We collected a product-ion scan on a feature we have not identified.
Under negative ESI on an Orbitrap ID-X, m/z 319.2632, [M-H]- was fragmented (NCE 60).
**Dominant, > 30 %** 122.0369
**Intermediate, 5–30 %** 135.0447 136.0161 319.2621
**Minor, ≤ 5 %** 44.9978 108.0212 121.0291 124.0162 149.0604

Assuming [M-H]-, subtracting the adduct gives 319.2632 + 1.0073 = 320.2705 Da for the neutral.
Of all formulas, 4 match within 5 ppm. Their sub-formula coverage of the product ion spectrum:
C16H37ClN4 -0.6 ppm, 0%
C21H36O2 -3.3 ppm, 93%
C19H35F3 +4.3 ppm, 0%
Annotation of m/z 122.0369 as C7H6O2- requires C21H36O2; C19H35F3 cannot supply it.
Fragment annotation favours C21H36O2, with a -3.3 ppm error and RDBE of 4.
The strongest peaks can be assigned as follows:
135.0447 C8H7O2-, loss of C13H28
122.0369 C7H6O2-, loss of C14H29
Putative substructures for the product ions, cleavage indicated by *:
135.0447 *CCc1cccc(O)c1O
122.0369 *Cc1cccc(O)c1O
Verdict: 3-Pentadecylcatechol, formula C21H36O2, SMILES CCCCCCCCCCCCCCCc1cccc(O)c1O.
Biosynthesis-based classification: Polyketides > Aromatic polyketides
